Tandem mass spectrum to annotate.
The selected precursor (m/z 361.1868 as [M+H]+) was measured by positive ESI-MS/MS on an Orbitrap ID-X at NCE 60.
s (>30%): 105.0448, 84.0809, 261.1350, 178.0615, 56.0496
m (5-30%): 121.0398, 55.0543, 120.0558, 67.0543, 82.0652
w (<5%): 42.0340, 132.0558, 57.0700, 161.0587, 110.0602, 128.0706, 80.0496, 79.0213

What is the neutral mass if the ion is [M+H]+? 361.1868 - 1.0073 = 360.1795 Da.
Candidate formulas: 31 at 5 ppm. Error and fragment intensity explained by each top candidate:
C18H24N4O4 -0.6 ppm, 100%
C12H25N8O3P +2.2 ppm, 100%
C11H24N10O2S -2.5 ppm, 100%
Candidate C18H24N4O4 preferred (-0.6 ppm, RDBE 9); candidates such as C12H25N8O3P achieve the same coverage only with more heteroatom kinds.
Breaking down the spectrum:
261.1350 C13H17N4O2+, loss of C5H8O2 (Boc group as isobutene + CO2)
178.0615 C8H8N3O2+, loss of C10H17NO2
121.0398 C6H5N2O+, loss of C12H20N2O3
105.0448 C6H5N2+, loss of C12H20N2O4
84.0809 C5H10N+, loss of C13H15N3O4; tetrahydropyridinium (piperidine type)
56.0496 C3H6N+, loss of C15H19N3O4
55.0543 C4H7+, loss of C14H18N4O4
Substructures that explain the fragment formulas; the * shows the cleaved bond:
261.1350 *N1CCC(OCc2nc(-c3ccncc3)no2)CC1
178.0615 *OCc1nc(-c2ccncc2)no1
84.0809 *C1CCN(*)CC1
55.0543 *C(C)(C)C
In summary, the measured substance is CC(C)(C)OC(=O)N1CCC(OCc2nc(-c3ccncc3)no2)CC1, of composition C18H24N4O4.
Class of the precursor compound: Organoheterocyclic compounds > Piperidines > Piperidinecarboxylic acids and derivatives
